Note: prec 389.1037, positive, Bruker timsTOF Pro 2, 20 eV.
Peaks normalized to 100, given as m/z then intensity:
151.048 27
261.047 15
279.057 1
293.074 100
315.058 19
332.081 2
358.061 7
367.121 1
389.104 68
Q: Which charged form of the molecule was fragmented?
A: [M+Na]+
Q: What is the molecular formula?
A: C19H18N4O2S
Q: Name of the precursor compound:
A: 3-methyl-1-{3-[(4-phenylphthalazin-1-yl)sulfanyl]propanoyl}urea
Q: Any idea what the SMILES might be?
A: CNC(=O)NC(=O)CCSc1nnc(-c2ccccc2)c2ccccc12
